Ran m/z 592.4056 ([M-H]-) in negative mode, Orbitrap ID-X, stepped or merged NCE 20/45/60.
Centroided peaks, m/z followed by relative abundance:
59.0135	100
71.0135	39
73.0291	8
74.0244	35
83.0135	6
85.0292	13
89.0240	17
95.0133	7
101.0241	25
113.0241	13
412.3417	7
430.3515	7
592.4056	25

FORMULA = C30H59NO10
CLASS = Fatty Acyls / Fatty acyl glycosides
SMILES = C(CCCCCCCCCCCCCC(OC1OC(CO)C(O)C(O)C1O)C(C)O)CCC(O)C(C)NCC(=O)O
